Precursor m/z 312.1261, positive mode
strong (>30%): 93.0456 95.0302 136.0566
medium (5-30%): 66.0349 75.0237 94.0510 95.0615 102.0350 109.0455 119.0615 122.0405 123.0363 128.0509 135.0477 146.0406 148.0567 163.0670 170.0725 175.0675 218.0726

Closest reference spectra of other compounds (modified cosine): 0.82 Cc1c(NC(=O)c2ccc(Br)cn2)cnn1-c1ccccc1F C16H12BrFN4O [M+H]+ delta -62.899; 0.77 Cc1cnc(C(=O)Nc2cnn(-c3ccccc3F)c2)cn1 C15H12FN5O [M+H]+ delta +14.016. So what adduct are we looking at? [M+H]+. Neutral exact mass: 311.1182. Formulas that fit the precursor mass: C16H14FN5O (+1.9 ppm), C17H23Cl2N (-6.2 ppm), C12H23Cl2N3O2 (+6.7 ppm); 37 CHNOPSFCl formulas within 10 ppm. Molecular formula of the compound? C16H14FN5O. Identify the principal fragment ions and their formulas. 163.0670 C9H8FN2+; 109.0455 C7H6F+; 95.0302 C6H4F+. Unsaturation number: 12. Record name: N-[1-(2-fluorophenyl)-5-methyl-1H-pyrazol-4-yl]-5-methylpyrazine-2-carboxamide. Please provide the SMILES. Cc1cnc(C(=O)Nc2cnn(-c3ccccc3F)c2C)cn1. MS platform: Bruker timsTOF Pro 2. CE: 60 eV. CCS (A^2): 174.8.
